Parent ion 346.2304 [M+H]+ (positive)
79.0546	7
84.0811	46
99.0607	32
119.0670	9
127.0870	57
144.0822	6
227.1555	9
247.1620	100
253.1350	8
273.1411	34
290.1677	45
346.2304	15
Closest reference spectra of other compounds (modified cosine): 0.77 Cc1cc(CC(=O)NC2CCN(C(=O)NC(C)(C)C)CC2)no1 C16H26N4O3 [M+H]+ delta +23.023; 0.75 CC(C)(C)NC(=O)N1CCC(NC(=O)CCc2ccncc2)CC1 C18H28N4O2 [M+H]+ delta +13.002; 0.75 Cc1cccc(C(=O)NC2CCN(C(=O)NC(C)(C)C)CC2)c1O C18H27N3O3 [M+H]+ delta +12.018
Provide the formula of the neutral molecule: C17H29F2N3O2
Can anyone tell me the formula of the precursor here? C17H30F2N3O2+
Informative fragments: 84.0811 = tetrahydropyridinium (piperidine type)
Compound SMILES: CC(C)(C)NC(=O)N1CCC(NC(=O)C2CCC(F)(F)CC2)CC1
What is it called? N-tert-butyl-4-(4,4-difluorocyclohexaneamido)piperidine-1-carboxamide
Instrument: Bruker timsTOF Pro 2
CE: stepped 20/40/60 eV
Collision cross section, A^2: 186.0
